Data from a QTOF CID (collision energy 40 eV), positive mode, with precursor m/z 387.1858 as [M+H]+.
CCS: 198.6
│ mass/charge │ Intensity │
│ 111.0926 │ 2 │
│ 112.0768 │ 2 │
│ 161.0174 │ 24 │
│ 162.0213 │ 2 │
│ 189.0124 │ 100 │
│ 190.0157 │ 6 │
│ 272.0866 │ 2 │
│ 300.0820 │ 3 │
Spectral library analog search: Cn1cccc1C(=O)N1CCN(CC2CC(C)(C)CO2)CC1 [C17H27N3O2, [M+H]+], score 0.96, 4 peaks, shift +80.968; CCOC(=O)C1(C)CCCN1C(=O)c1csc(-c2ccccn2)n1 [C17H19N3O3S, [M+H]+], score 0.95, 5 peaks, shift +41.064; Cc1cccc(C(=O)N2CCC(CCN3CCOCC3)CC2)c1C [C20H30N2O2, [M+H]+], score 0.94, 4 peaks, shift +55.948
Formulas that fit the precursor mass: C15H29F2N2O5P (+0.8 ppm), C20H26N4O2S (+2.3 ppm), C16H30Cl2F2N4 (-7.9 ppm); 90 CHNOPSFCl formulas within 10 ppm
What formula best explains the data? C20H26N4O2S
Annotate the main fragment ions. 300.0820 C15H14N3O2S+, 189.0124 C9H5N2OS+, 161.0174 C8H5N2S+
Rings/DBs: 10
functional_groups: amide, pyridine, piperidine, thiazole
Annotated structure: CC(C)C(C)NC(=O)C1CCN(C(=O)c2cnc(-c3ccccn3)s2)CC1
